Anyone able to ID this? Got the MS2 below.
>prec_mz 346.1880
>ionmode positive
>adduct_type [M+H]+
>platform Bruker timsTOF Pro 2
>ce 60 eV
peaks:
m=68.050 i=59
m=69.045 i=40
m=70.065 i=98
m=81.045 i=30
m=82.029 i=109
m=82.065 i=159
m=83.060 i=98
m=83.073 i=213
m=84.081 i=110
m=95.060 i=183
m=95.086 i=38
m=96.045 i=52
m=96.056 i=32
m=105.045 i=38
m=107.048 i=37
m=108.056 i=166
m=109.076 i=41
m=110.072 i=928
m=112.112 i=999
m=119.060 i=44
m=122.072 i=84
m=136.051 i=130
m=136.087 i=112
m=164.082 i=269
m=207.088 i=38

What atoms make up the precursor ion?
C17H24N5O3+
Annotation, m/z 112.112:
C7H14N+
Candidate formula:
C17H23N5O3
Index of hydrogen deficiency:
9
State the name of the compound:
2-[1-(1-methyl-1H-pyrazol-4-yl)-2-oxopyrrolidin-3-yl]-7a-propyl-hexahydro-1H-pyrrolo[1,2-c]imidazole-1,3-dione
SMILES:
CCCC12CCCN1C(=O)N(C1CCN(c3cnn(C)c3)C1=O)C2=O
